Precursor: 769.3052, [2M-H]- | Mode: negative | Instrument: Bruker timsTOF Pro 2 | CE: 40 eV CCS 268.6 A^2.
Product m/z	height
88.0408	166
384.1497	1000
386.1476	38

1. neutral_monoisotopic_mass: 385.1568
2. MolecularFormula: C18H25ClFN3O3
3. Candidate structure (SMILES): CC(C)(C)N1CCC(NC(=O)NCCC(=O)O)C1c1ccc(Cl)c(F)c1
